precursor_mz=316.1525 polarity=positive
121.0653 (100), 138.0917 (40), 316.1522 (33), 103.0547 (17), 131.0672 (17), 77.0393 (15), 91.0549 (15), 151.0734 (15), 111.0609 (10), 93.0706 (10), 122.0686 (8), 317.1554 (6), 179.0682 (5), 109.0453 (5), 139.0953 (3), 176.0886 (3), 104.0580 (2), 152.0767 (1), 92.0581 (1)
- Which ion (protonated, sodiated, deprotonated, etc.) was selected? [M+H]+
- Candidate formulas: C11H26FN3O2S2 (+0.6 ppm), C16H20F3NO2 (+1.9 ppm), C12H27FNO3PS (+6.0 ppm); 38 CHNOPSFCl formulas within 10 ppm
- Neutral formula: C16H20F3NO2
- Annotate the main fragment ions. 138.0917 C8H12NO+; 121.0653 C8H9O+; 103.0547 C8H7+
- What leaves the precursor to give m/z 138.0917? C8H9F3O
- Proper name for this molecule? N-[2-(4-hydroxyphenyl)ethyl]-2-(trifluoromethyl)cyclohexane-1-carboxamide
- Structure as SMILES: O=C(NCCc1ccc(O)cc1)C1CCCCC1C(F)(F)F
- Instrument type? Bruker timsTOF Pro 2
- Collision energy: stepped 20/40/60 eV
- CCS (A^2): 165.6
